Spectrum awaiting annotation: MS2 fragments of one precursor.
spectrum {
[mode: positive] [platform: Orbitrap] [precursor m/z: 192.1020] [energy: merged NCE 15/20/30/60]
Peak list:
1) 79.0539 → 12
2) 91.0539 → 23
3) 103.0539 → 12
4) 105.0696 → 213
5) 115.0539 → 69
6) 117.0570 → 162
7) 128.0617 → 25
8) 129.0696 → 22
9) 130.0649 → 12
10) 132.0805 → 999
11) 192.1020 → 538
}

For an [M+H]+ ion, the uncharged species has mass 192.1020 - 1.0073 = 191.0947 Da.
There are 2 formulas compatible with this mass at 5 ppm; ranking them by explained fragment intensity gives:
C11H13NO2 +0.5 ppm, 100%
C6H14ClN5 +5.0 ppm, 0%
Second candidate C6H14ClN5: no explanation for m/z 132.0805. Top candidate C11H13NO2: C9H10N+.
Fragment-based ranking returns C11H13NO2; error = +0.5 ppm, RDBE = 6.
The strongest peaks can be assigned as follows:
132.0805 C9H10N+, loss of acetic acid (C2H4O2)
117.0570 C8H7N+, loss of C3H7O2
115.0539 C9H7+, loss of C2H7NO2
105.0696 C8H9+, loss of C3H5NO2
Likely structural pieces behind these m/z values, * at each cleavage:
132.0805 *C1NCCc2ccccc21
117.0570 *NCCc1ccccc1*
105.0696 *CCc1ccccc1*
Assigned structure O=C(O)CC1NCCc2ccccc21; molecular formula C11H13NO2.
A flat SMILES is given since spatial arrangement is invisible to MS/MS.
